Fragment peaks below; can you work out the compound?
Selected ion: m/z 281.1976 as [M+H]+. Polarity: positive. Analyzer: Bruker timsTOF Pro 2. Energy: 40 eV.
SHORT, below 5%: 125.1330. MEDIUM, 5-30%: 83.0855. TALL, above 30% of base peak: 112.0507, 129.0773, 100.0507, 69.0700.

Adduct [M+H]+ -> M = 281.1976 - 1.0073 = 280.1903 Da
10 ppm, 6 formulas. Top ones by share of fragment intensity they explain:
C14H24N4O2 +1.4 ppm, 100%
C11H25FN4O3 -2.7 ppm, 24%
C9H25ClN8 +4.5 ppm, 24%
C12H29N2O3P -4.5 ppm, 100%
Tie-break: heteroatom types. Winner C14H24N4O2 (+1.4 ppm, RDBE 5); runner-up C12H29N2O3P needs more element kinds.
Interpretation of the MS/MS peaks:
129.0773 C4H9N4O+, loss of C10H16O
125.1330 C9H17+, loss of C5H8N4O2
112.0507 C4H6N3O+, loss of C10H19NO
100.0507 C3H6N3O+, loss of C11H19NO
83.0855 C6H11+, loss of C8H14N4O2
69.0700 C5H9+, loss of C9H16N4O2
Structural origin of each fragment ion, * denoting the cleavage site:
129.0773 *NCc1n[nH]c(=O)n1C
125.1330 *C1CC(C)CC(C)(C)C1
112.0507 *Cc1n[nH]c(=O)n1C
100.0507 *c1n[nH]c(=O)n1C
Spectrum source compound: c1(CNC(=O)C2CC(C)CC(C)(C)C2)n[nH]c(=O)n1C, C14H24N4O2.
